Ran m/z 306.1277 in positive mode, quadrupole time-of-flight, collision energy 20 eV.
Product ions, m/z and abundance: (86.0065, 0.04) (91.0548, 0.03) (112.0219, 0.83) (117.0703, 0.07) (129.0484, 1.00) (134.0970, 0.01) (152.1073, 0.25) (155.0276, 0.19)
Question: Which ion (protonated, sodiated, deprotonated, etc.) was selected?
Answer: [M+H]+
Question: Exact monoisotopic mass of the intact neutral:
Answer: 305.1198
Question: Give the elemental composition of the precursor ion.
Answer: C15H20N3O2S+
Question: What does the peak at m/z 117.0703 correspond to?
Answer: C9H9+
Question: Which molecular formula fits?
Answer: C15H19N3O2S
Question: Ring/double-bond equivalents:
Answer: 8
Question: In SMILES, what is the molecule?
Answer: CC(NC(=O)NC(CO)Cc1ccccc1)c1nccs1
